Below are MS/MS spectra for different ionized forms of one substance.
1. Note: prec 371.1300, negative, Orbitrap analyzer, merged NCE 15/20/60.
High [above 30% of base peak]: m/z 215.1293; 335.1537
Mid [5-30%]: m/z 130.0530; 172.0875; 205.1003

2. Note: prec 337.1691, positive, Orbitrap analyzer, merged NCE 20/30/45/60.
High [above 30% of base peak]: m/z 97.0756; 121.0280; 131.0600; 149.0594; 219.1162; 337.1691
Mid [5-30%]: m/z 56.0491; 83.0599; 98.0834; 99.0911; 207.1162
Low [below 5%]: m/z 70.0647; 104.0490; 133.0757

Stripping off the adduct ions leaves 336.1606 from 371.1300 as [M+Cl]-, 336.1618 from 337.1691 as [M+H]+.
Question: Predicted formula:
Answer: C16H24N4O2S
Question: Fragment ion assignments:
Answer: from the [M+Cl]- precursor, 335.1537 C16H23N4O2S-, 215.1293 C12H15N4-, 172.0875 C10H10N3-, 130.0530 C8H6N2-
Question: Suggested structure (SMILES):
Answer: CCCCS(=O)(=O)N1CCN(Cc2nc3ccccc3[nH]2)CC1
